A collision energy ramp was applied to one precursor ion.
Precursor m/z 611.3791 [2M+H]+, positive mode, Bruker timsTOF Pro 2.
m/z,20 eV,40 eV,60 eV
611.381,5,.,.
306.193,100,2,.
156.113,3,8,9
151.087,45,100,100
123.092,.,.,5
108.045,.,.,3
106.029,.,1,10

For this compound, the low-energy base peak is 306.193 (C15H24N5O2+) and the high-energy base peak is 151.087 (C8H11N2O+).
{"fragments": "306.193 C15H24N5O2+, 151.087 C8H11N2O+", "formula": "C15H23N5O2", "smiles": "CC(C)(C)Cc1nnc(NCc2ccc(C(=O)N(C)C)[nH]2)o1"}
